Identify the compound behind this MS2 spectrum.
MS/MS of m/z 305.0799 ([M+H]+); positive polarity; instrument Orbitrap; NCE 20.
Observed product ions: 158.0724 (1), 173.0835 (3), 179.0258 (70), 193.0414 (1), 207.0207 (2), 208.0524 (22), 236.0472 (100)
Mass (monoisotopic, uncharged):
304.0727
MolecularFormula:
C14H13ClN4O2
Which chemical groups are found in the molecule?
methoxy; benzene ring; furan; aryl chloride
What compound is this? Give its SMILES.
COc1ccc(-c2ccc(CNn3cnnc3)o2)cc1Cl
